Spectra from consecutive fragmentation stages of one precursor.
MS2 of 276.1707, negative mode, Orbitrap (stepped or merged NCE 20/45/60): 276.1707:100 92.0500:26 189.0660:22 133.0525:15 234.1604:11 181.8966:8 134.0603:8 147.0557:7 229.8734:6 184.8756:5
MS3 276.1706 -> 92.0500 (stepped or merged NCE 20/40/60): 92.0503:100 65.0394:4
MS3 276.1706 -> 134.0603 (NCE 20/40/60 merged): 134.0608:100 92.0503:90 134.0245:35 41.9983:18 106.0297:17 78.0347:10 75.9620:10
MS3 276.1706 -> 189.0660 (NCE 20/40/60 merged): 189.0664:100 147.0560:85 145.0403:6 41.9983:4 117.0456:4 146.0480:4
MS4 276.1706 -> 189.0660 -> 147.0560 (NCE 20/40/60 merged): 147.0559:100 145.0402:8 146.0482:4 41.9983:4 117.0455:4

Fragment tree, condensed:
C15H22N3O2- -(C9H16N2O2)-> C6H6N-
C15H22N3O2- -(C7H14N2O)-> C8H8NO-
C15H22N3O2- -(C5H13N)-> C10H9N2O2- -(C2H2O)-> C8H7N2O-
adduct	[M-H]-
formula	C15H23N3O2
class	Benzene and substituted derivatives / Benzoic acids and derivatives
name	N-Acetylprocainamide
smiles	CCN(CC)CCNC(=O)c1ccc(NC(C)=O)cc1
